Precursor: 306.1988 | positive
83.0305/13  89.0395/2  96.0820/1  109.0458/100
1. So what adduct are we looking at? [M+H]+
2. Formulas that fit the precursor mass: C15H29FNO2P (-1.5 ppm), C17H24FN3O (+3.9 ppm), C20H23N3 (+7.6 ppm), C10H21F2N9 (+8.9 ppm); 14 CHNOPSFCl formulas within 10 ppm
3. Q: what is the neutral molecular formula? C17H24FN3O
4. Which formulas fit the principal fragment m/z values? 109.0458 C7H6F+
5. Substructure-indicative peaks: 109.0458 = fluorobenzyl
6. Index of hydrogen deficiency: 7
7. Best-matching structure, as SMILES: O=C(NCC1CCN(Cc2ccccc2F)CC1)N1CCC1
8. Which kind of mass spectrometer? Bruker timsTOF Pro 2
9. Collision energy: 60 eV
10. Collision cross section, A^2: 170.0
